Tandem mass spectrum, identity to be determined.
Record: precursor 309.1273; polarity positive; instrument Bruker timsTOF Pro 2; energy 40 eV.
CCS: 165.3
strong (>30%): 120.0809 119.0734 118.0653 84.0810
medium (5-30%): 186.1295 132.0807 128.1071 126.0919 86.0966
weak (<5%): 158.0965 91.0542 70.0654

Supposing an [M+H]+ ion, M works out to 309.1273 - 1.0073 = 308.1200 Da.
10 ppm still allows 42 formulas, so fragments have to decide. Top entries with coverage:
C13H14F2N6O +1.0 ppm, 100%
C15H18ClFN4 -1.2 ppm, 100%
C15H20N2O3S +1.8 ppm, 100%
C10H15F3N6O2 -2.7 ppm, 100%
Fragments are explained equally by C15H20N2O3S and C13H14F2N6O; identified formula C15H20N2O3S (+1.8 ppm, RDBE 7).
Which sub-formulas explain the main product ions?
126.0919 C7H12NO+, loss of C8H9NO2S
120.0809 C8H10N+, loss of C7H11NO3S
119.0734 C8H9N+, loss of C7H12NO3S
118.0653 C8H8N+, loss of C7H13NO3S
84.0810 C5H10N+, loss of C10H11NO3S; tetrahydropyridinium (piperidine type)
Here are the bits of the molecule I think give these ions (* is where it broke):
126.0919 *C1CCCN(C(C)=O)C1
120.0809 *N1CCc2ccccc21
119.0734 *N1CCc2ccccc21
118.0653 *N1CCc2ccccc21
What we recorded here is 1-[3-(2,3-dihydro-1H-indole-1-sulfonyl)piperidin-1-yl]ethan-1-one, with formula C15H20N2O3S and SMILES CC(=O)N1CCCC(S(=O)(=O)N2CCc3ccccc32)C1.
